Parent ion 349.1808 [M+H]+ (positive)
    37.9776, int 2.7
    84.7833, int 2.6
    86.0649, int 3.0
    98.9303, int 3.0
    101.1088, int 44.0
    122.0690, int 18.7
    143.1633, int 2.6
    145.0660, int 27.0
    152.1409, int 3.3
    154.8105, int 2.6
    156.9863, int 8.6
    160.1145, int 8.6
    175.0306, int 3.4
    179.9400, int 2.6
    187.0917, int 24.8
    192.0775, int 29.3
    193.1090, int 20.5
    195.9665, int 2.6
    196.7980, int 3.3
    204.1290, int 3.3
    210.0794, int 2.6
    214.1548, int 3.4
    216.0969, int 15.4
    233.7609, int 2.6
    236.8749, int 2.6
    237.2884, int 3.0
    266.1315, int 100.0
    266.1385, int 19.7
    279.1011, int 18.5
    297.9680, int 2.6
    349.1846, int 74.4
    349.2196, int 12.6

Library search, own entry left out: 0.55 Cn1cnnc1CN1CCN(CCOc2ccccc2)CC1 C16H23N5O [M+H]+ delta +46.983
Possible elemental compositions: C16H24N6OS (+0.8 ppm), C17H26F2O5 (-3.8 ppm), C8H23ClF2N10O (+6.4 ppm); 49 CHNOPSFCl formulas within 10 ppm
Formula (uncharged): C16H24N6OS
Total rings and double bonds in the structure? 8
Deduced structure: CCc1nc(CN2CCC(CNC(=O)Nc3cn[nH]c3)CC2)cs1
Which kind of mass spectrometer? Bruker timsTOF Pro 2
Collision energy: stepped 20/40/60 eV
Collision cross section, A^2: 179.1
